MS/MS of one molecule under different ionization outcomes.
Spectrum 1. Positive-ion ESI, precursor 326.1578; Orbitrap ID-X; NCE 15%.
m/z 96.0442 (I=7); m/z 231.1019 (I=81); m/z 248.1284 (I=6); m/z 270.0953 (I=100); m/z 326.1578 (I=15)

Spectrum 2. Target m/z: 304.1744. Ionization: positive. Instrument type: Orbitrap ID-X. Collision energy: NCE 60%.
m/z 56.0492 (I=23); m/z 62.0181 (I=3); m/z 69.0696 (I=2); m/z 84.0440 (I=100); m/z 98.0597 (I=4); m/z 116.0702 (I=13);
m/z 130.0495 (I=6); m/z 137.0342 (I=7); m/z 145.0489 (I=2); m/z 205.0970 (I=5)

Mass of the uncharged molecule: 303.1686 from 326.1578 as [M+Na]+, 303.1671 from 304.1744 as [M+H]+.
1. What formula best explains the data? C14H25NO6
2. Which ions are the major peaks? from the [M+H]+ precursor, 130.0495 C5H8NO3+, 116.0702 C5H10NO2+, 98.0597 C5H8NO+, 84.0440 C4H6NO+, 56.0492 C3H6N+
3. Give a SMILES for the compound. C(=O)(OC(C)(C)C)C(CCC(=O)OC)NC(=O)OC(C)C
